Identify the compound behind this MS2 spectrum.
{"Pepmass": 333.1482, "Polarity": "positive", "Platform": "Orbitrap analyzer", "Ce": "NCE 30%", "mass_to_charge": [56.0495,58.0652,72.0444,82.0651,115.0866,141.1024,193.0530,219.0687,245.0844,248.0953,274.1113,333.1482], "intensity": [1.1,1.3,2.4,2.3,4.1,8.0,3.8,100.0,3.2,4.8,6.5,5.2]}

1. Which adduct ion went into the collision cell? [M+H]+
2. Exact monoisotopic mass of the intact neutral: 332.1404
3. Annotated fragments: 274.1113 C15H17ClN3+; 219.0687 C12H12ClN2+; 141.1024 C7H13N2O+
4. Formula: C17H21ClN4O
5. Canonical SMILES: CNC(=O)CN1CCN(c2ccc3ccc(Cl)c(C)c3n2)CC1
